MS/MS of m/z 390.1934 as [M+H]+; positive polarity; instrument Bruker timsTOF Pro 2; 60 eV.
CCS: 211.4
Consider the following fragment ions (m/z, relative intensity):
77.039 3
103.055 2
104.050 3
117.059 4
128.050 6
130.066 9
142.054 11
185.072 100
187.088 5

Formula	C22H23N5O2
Rdbe	14
Groups	amide, tertiary amine, benzene ring, pyrazole
Smiles	c1ccccc1-n1cc(C)c(C(=O)Nc2ccc3c(c2)CN(CC(N)=O)CC3)n1
